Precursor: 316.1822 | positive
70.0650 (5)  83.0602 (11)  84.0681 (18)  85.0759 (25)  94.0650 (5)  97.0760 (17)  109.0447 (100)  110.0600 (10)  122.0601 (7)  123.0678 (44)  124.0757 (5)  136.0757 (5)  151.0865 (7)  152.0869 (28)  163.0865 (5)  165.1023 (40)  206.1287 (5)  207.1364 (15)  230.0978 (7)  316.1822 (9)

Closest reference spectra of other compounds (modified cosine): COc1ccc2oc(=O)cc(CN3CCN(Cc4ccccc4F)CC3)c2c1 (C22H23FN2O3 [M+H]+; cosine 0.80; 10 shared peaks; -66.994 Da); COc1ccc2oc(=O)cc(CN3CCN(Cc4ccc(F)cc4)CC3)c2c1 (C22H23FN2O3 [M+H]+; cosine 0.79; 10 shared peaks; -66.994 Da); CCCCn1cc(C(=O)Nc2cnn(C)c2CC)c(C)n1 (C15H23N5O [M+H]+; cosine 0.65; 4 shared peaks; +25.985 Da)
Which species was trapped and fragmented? [M+H]+
neutral_monoisotopic_mass: 315.1747
So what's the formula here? C18H22FN3O
Identify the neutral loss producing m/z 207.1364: C7H6F
SMILES: Cn1ccc(CN2CCN(Cc3cccc(F)c3)CC2)cc1=O
MS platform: Orbitrap ID-X
CE: NCE 45%
